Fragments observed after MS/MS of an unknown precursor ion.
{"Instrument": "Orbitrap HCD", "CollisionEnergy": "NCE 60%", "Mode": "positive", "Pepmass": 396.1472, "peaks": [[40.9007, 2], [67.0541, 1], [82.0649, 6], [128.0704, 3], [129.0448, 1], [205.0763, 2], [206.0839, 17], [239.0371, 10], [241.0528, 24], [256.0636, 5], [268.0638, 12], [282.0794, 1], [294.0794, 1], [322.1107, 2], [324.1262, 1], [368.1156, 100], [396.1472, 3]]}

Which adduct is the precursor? [M+H]+
Formula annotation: C22H22ClN3O2
Proposed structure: CCOC(=O)C1CCN(c2nc(-c3ccc(Cl)cc3)nc3ccccc23)CC1
